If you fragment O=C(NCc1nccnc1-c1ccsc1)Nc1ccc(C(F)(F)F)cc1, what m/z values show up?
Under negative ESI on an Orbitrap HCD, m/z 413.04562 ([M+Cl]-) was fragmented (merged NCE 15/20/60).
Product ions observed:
> 30 % at m/z 160.03717, 216.02305, 377.06820.
5–30 % at m/z 190.04392, 413.04504.
≤ 5 % at m/z 156.05597.
